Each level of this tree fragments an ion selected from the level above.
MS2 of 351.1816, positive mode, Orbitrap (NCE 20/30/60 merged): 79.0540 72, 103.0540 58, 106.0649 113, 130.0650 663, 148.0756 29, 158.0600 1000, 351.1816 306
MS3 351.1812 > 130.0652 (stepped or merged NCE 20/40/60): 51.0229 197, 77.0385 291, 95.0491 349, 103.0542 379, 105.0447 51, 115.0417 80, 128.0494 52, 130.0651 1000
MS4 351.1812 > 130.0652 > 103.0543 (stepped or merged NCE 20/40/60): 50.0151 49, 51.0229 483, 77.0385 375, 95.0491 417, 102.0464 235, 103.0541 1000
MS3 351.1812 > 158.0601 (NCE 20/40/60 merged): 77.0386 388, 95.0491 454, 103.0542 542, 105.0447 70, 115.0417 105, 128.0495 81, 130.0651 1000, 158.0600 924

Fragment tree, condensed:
C20H23N4O2+ -(C11H15N3O2)-> C9H8N+ -(CHN)-> C8H7+
C20H23N4O2+ -(C10H15N3O)-> C10H8NO+
1. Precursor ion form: [M+H]+
2. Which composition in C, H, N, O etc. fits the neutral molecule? C20H22N4O2
3. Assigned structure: C1COCCN1c1cccc(CNC(=O)c2ccc3cc(C)cn3c2)n1
